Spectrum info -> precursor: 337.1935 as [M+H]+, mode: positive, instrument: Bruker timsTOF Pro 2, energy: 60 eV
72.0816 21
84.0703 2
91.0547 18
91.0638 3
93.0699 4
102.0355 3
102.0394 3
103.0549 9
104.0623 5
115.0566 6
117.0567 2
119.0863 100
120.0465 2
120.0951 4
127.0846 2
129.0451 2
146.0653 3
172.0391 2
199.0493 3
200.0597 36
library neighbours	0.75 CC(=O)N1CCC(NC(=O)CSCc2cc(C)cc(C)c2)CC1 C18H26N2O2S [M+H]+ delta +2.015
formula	C18H28N2O2S
fragments	200.0597 C8H12N2O2S+; 119.0863 C9H11+; 104.0623 C8H8+; 103.0549 C8H7+; 93.0699 C7H9+; 91.0547 C7H7+; 72.0816 C4H10N+
groups	amide; tertiary amine; benzene ring
smiles	C(=O)(Cc1cc(C)ccc1C)NCC(C)(C)N1CCS(=O)CC1
